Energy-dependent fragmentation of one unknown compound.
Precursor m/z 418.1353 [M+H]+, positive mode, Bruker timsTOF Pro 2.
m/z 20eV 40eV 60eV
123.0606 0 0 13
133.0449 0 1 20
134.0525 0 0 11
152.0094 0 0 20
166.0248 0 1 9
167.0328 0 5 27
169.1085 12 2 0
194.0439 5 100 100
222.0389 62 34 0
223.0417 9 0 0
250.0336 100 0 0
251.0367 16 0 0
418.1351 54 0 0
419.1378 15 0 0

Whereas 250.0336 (C12H9FNO2S+) is the most intense fragment under gentle conditions, 194.0439 (C10H9FNS+) prevails under harsh ones.
Question: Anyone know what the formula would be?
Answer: C19H20FN5O3S
Question: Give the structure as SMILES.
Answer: Cc1sc(=O)n(CC(=O)Nc2ccn(CC(=O)N(C)C)n2)c1-c1ccc(F)cc1
